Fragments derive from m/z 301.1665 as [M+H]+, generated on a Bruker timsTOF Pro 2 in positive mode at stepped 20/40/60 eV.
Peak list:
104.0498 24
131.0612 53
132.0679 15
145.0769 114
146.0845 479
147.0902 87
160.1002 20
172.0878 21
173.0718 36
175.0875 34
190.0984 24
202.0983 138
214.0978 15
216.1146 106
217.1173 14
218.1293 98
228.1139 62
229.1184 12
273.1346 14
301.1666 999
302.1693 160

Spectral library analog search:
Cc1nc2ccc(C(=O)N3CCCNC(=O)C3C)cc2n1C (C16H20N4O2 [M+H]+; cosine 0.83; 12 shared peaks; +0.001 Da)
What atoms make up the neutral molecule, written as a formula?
C16H20N4O2
Label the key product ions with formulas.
218.1293 C12H16N3O+, 216.1146 C12H14N3O+, 202.0983 C11H12N3O+, 146.0845 C9H10N2+, 145.0769 C9H9N2+
Give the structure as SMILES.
CCN(C(=O)c1ccc2nc(C)n(C)c2c1)C1CCNC1=O
